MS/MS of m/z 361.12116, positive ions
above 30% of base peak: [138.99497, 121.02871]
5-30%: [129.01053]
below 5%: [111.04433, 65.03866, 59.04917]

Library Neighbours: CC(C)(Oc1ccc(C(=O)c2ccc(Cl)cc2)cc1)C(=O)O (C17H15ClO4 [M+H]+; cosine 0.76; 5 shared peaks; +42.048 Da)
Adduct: [M+H]+
Formula: C20H21ClO4
Precursor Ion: C20H22ClO4+
Fragments: 138.99497 C7H4ClO+, 121.02871 C7H5O2+, 111.04433 C6H7O2+
Class: Benzene and substituted derivatives / Benzophenones
Groups: ester, ketone, benzene ring, aryl chloride
Name: fenofibrate
Smiles: CC(C)OC(=O)C(C)(C)Oc1ccc(C(=O)c2ccc(Cl)cc2)cc1
Instrument: Orbitrap ID-X
Collision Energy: NCE 60%
